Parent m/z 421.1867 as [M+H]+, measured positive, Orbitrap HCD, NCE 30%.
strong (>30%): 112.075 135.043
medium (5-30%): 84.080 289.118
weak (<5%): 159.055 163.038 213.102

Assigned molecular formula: C23H24N4O4. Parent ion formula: C23H25N4O4+. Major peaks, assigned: 163.038 C9H7O3+; 135.043 C8H7O2+; 112.075 C6H10NO+; 84.080 C5H10N+. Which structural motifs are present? amide, benzene ring, piperidine. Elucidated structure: Cc1ccccc1-c1noc(N2CCC(C(=O)NCc3ccc4c(c3)OCO4)CC2)n1. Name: N-[(2H-1,3-BENZODIOXOL-5-YL)METHYL]-1-[3-(2-METHYLPHENYL)-1,2,4-OXADIAZOL-5-YL]PIPERIDINE-4-CARBOXAMIDE.
